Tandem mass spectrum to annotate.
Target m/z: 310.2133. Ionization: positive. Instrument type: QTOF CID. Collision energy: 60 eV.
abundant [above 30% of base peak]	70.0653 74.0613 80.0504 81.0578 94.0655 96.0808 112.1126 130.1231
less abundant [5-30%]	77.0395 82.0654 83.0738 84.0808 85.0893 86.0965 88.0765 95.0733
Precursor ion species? [M+H]+
Neutral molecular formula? C16H27N3O3
Canonical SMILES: CCC1(C)CN(C(=O)NCC(C)c2c(C)noc2C)CCO1
